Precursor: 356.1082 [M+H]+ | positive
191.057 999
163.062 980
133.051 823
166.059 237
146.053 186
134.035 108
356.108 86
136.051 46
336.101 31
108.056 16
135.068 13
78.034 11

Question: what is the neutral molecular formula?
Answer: C13H12F3N7O2
Question: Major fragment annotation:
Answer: 191.057 C8H7N4O2+, 166.059 C5H7F3N3+, 146.053 C5H6F2N3+, 134.035 C6H4N3O+, 133.051 C6H5N4+
Question: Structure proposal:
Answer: Cn1nc(C(F)(F)F)cc1NC(=O)Cn1cnc2c(cnn2C)c1=O
Question: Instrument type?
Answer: Bruker timsTOF Pro 2
Question: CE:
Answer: 20/40/60 eV combined
Question: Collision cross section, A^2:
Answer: 179.0
